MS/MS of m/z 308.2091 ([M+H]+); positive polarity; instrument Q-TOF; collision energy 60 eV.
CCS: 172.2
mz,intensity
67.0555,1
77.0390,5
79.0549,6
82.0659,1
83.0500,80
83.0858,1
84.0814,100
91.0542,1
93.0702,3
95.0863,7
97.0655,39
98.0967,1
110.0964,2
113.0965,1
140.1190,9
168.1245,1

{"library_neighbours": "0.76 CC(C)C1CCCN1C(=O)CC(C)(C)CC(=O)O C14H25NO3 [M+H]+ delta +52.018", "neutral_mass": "307.2008", "formula": "C15H25N5O2", "precursor_ion": "C15H26N5O2+", "fragments": "97.0655 C6H9O+; 84.0814 C5H10N+; 83.0500 C5H7O+", "rdbe": "6", "smiles": "CC(C(=O)N1CCCCC1Cc1nn[nH]n1)C1CCOCC1"}
